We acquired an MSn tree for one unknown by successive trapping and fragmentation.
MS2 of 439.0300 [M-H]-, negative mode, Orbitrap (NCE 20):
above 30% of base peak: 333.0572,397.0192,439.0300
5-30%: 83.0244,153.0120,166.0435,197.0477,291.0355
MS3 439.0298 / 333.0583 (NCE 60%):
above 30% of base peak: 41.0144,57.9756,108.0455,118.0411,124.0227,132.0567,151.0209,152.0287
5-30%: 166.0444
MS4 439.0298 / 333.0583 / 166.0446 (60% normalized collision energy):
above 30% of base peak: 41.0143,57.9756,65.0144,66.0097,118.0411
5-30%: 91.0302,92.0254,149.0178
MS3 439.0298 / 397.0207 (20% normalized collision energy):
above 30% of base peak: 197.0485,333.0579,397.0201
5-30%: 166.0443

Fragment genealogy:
C17H16ClN4O4S2-, minus C2H2O gives C15H14ClN4O3S2-
Q: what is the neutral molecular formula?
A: C17H17ClN4O4S2
Q: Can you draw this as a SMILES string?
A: c1ccc(CNC(=O)CNS(=O)(=O)c2cc(-c3noc(C)n3)sc2C)c(Cl)c1
Q: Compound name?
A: N-[(2-CHLOROPHENYL)METHYL]-2-[2-METHYL-5-(5-METHYL-1,2,4-OXADIAZOL-3-YL)THIOPHENE-3-SULFONAMIDO]ACETAMIDE
